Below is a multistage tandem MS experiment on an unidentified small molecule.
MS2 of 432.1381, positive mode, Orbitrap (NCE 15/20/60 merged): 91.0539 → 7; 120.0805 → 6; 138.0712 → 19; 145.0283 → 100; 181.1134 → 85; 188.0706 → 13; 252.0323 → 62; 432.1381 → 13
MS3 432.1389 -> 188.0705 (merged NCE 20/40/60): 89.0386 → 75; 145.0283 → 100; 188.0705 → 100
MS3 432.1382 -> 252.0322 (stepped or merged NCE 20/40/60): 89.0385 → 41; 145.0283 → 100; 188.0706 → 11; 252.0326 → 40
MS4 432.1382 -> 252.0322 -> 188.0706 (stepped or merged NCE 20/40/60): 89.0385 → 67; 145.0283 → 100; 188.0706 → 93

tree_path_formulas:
C21H23FN3O4S+ -(C10H13FN2O2S)-> C11H10NO2+
C21H23FN3O4S+ -(C10H13FN2)-> C11H10NO4S+ -(O2S)-> C11H10NO2+
Precursor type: [M+H]+
Which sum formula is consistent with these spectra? C21H22FN3O4S
Write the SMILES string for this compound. N(CCS(=O)(=O)N1CCN(c2ccccc2F)CC1)C(=O)c1cc2ccccc2o1
